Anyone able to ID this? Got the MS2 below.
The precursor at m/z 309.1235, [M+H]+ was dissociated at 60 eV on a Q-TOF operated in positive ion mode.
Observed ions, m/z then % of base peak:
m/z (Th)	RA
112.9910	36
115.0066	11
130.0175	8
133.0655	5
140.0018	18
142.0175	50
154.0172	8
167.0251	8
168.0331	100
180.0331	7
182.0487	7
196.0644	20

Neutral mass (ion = [M+H]+): 309.1235 - 1.0073 = 308.1162 Da.
45 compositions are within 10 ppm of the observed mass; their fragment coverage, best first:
C13H17ClN6O +3.2 ppm, 100%
C15H17FN2O4 -3.3 ppm, 100%
C12H17N6O2P +3.8 ppm, 100%
C11H13FN8O2 +5.4 ppm, 100%
C8H14F2N8O3 +1.7 ppm, 97%
Coverage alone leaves C13H17ClN6O and C15H17FN2O4 tied. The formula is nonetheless C13H17ClN6O (+3.2 ppm, RDBE 8).
Product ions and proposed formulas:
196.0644 C9H11ClN3+, loss of C4H7N3O
168.0331 C7H7ClN3+, loss of C6H11N3O
154.0172 C6H5ClN3+, loss of C7H13N3O
142.0175 C5H5ClN3+, loss of C8H13N3O
140.0018 C5H3ClN3+, loss of C8H15N3O
115.0066 C4H4ClN2+, loss of C9H14N4O
112.9910 C4H2ClN2+, loss of C9H16N4O
Portions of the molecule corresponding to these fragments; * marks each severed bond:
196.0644 *C1CCCCN1c1ncc(Cl)cn1
168.0331 *CCCN(*)c1ncc(Cl)cn1
154.0172 *CCN(*)c1ncc(Cl)cn1
142.0175 *CN(*)c1ncc(Cl)cn1
Verdict: 5-chloro-2-{2-[3-(methoxymethyl)-1H-1,2,4-triazol-5-yl]piperidin-1-yl}pyrimidine, formula C13H17ClN6O, SMILES COCc1n[nH]c(C2CCCCN2c2ncc(Cl)cn2)n1.
